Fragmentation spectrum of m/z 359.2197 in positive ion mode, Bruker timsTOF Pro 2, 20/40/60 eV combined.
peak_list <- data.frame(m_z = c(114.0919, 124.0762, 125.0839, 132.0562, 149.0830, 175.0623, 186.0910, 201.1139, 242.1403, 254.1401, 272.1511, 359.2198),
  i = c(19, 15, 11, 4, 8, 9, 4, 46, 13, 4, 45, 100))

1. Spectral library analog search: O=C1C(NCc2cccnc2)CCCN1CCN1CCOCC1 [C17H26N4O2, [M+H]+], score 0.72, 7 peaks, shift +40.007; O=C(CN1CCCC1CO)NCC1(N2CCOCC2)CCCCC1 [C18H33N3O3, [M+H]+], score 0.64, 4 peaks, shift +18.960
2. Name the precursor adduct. [M+H]+
3. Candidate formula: C18H26N6O2
4. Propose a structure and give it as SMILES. n1cc2c(NC3CCCN(CCN4CCOCC4)C3=O)ccnc2n1C
